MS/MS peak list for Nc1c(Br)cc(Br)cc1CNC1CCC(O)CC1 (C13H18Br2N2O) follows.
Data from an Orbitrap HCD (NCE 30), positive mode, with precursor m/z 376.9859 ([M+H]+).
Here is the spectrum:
DOMINANT, >30%: m/z 261.8854
INTERMEDIATE, 5-30%: m/z 116.1065
MINOR, <5%: m/z 81.0694
